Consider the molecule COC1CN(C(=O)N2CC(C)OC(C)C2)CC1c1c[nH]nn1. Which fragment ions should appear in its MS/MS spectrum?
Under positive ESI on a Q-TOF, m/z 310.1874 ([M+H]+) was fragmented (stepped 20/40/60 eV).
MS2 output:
310.188:54 C14H24N5O3+
282.182:5
195.088:100 C8H11N4O2+
142.087:24 C7H12NO2+
135.056:5 C7H7N2O+
124.076:3 C7H10NO+
117.045:3
116.107:15 C6H14NO+
108.045:3 C6H6NO+
107.061:3 C6H7N2+
100.040:6 C4H6NO2+
96.056:15 C4H6N3+
94.065:6 C6H8N+
92.050:12
84.044:7 C4H6NO+
80.050:9 C5H6N+
Ion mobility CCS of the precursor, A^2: 174.2
